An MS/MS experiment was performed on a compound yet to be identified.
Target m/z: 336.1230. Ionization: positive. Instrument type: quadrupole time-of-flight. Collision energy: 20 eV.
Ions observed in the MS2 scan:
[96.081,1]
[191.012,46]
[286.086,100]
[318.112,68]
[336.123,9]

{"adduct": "[M+H]+", "neutral_mass": "335.1145", "precursor_ion": "C15H18F4NO3+", "fragments": "318.112 C15H16F4NO2+; 286.086 C14H12F4NO+; 191.012 C8H3F4O+", "neutral_losses": "H2O (water) to 318.112", "formula": "C15H17F4NO3", "rdbe": "6", "groups": "amide, alcohol, methoxy, benzene ring, piperidine, trifluoromethyl, aryl fluoride", "smiles": "COCC1(O)CCN(C(=O)c2cc(C(F)(F)F)ccc2F)CC1", "name": "1-[2-fluoro-5-(trifluoromethyl)benzoyl]-4-(methoxymethyl)piperidin-4-ol"}
